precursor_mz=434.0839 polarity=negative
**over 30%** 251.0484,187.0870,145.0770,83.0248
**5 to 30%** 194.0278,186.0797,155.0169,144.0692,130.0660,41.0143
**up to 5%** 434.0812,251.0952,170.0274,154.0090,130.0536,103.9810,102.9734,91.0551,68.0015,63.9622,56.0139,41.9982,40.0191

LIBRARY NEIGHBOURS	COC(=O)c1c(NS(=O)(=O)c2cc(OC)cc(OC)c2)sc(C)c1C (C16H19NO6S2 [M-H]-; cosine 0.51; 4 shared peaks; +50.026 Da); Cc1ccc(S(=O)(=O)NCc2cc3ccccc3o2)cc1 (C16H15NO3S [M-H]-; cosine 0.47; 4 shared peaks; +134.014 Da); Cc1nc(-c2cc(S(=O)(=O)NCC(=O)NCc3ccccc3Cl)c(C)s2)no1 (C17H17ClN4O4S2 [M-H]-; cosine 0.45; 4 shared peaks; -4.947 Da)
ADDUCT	[M-H]-
FORMULA	C19H21N3O5S2
FRAGMENTS	251.0484 C11H11N2O3S-, 155.0169 C7H7O2S-, 83.0248 C3H3N2O-, 63.9622 O2S-, 41.0143 CHN2-
NAME	4-METHYL-N-(2-{3-[(4-METHYLBENZENESULFONYL)METHYL]-1,2,4-OXADIAZOL-5-YL}ETHYL)BENZENE-1-SULFONAMIDE
SMILES	Cc1ccc(S(=O)(=O)Cc2noc(CCNS(=O)(=O)c3ccc(C)cc3)n2)cc1
INSTRUMENT	Orbitrap ID-X, MSn scans merged into one pseudo-MS2
COLLISION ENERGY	stepped or merged NCE 20/30/40/60
